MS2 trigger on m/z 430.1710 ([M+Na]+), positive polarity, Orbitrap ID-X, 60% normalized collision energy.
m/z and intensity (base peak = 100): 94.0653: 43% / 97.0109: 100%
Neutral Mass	407.1821
Formula	C21H24F3N3O2
Groups	amide, benzene ring, pyrazole, trifluoromethyl
Smiles	Cn1nc(CN(C(=O)c2ccc(OC(F)(F)F)cc2)C2CCCC2)cc1C1CC1
